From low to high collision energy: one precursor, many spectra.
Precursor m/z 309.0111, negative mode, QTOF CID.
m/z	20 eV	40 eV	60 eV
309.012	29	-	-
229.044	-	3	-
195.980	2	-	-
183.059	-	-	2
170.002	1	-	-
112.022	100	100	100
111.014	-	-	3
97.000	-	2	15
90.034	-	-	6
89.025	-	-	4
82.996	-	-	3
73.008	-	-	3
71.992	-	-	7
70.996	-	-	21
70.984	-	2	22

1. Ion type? [M-H]-
2. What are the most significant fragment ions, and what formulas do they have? 112.022 C5H6NS-; 97.000 C4H3NS-
3. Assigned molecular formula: C13H11ClN2O3S
4. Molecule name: 3-chloro-5-[2-(2-methyl-1,3-thiazol-4-yl)acetamido]benzoic acid
5. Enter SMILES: Cc1nc(CC(=O)Nc2cc(Cl)cc(C(=O)O)c2)cs1
